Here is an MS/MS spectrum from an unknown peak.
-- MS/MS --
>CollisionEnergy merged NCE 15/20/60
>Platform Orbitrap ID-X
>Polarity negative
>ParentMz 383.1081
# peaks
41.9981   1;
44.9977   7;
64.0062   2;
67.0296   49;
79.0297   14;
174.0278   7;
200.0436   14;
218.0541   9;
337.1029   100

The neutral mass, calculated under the [M+HCOO]- assumption, is 383.1081 - 44.9982 = 338.1099 Da.
Elemental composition C14H13F3N6O (-1.2 ppm, RDBE 10), picked from 41 formulas within 5 ppm.
My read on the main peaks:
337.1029 C14H12F3N6O-, loss of formic acid from the adduct (CH2O2)
200.0436 C8H5F3N3-, loss of C7H9N3O3
79.0297 C4H3N2-, loss of C11H11F3N4O3
67.0296 C3H3N2-, loss of C12H11F3N4O3
Portions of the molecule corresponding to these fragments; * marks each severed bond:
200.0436 *c1cnc2c(c1)c(C(F)(F)F)nn2C
79.0297 *Cn1cccn1
67.0296 *n1cccn1
All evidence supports C14H13F3N6O with the connectivity Cn1nc(C(F)(F)F)c2cc(C(=O)NCCn3cccn3)cnc21.
